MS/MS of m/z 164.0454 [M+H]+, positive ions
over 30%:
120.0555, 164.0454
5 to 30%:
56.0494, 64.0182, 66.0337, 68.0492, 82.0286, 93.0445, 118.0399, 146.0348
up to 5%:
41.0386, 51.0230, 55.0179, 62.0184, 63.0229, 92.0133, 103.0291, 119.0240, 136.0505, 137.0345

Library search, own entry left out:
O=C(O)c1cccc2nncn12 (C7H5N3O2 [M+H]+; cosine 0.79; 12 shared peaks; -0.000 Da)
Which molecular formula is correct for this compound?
C7H5N3O2
Elucidated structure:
O=C(O)c1ccc2cncnn12
Instrument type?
Orbitrap ID-X
Energy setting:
stepped or merged NCE 20/45/60
